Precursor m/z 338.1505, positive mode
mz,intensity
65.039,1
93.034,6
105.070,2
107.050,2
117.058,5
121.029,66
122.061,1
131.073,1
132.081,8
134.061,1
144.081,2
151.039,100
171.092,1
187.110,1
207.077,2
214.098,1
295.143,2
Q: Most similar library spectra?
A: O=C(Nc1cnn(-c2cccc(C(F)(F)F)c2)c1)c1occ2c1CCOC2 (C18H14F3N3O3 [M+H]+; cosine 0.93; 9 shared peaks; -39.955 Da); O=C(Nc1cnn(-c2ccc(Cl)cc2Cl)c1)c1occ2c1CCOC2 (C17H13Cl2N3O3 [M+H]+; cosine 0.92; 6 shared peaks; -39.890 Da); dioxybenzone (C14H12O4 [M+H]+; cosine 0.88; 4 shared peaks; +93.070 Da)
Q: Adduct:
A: [M+H]+
Q: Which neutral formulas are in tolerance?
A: C19H19N3O3 (+1.7 ppm), C9H17F2N9O3 (+2.9 ppm), C14H25F2N3S2 (-7.6 ppm); 48 CHNOPSFCl formulas within 10 ppm
Q: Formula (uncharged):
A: C19H19N3O3
Q: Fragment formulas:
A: 151.039 C8H7O3+; 121.029 C7H5O2+; 93.034 C6H5O+
Q: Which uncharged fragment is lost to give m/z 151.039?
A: C11H13N3
Q: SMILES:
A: c1(C)cc(C)ccc1-n1cc(NC(=O)c2occ3c2CCOC3)cn1
Q: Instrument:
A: Bruker timsTOF Pro 2
Q: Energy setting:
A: 40 eV
Q: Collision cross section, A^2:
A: 190.2
